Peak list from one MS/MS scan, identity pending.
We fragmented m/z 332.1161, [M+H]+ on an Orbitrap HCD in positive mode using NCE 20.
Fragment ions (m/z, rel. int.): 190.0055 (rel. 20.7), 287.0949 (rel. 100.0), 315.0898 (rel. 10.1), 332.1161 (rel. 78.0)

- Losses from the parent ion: H3N (ammonia) to 315.0898; CH3NO (formamide (or NH3 + CO)) to 287.0949
- Composition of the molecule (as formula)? C17H18ClN3O2
- Candidate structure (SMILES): NC(=O)C1(NC(=O)c2ccc(Cl)c3ncccc23)CCCCC1
